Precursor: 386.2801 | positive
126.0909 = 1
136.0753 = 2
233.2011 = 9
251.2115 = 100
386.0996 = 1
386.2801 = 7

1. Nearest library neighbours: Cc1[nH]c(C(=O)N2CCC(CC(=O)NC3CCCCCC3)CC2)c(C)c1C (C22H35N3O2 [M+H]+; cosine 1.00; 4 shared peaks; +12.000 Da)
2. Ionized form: [M+H]+
3. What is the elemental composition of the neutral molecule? C23H35N3O2
4. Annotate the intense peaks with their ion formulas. 251.2115 C15H27N2O+; 233.2011 C15H25N2+
5. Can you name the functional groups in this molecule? amide, piperidine
6. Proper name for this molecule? N-[2-(CYCLOHEX-1-EN-1-YL)ETHYL]-2-[1-(3,4,5-TRIMETHYL-1H-PYRROLE-2-CARBONYL)PIPERIDIN-4-YL]ACETAMIDE
7. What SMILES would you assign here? Cc1[nH]c(C(=O)N2CCC(CC(=O)NCCC3=CCCCC3)CC2)c(C)c1C
8. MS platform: Orbitrap ID-X
9. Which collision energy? NCE 15%
